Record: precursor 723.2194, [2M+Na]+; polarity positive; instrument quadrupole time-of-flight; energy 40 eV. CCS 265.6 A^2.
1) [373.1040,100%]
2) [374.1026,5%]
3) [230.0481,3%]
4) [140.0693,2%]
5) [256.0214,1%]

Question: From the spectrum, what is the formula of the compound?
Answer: C16H19ClN4O3
Question: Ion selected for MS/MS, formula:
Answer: C32H38Cl2N8NaO6+
Question: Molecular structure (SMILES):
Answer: c1cccc(-n2cc(C)c(NC(=O)NC3(CO)CCOC3)n2)c1Cl
